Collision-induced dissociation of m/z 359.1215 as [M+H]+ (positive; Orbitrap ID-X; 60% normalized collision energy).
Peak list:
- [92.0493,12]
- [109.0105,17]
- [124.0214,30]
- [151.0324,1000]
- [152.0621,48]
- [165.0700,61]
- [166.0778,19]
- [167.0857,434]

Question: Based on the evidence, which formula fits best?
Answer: C22H18N2OS
Question: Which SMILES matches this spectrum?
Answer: O=C(CC(c1ccccc1)c1ccccc1)Nc1nc2ccccc2s1
Question: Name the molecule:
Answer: IGS-1.76
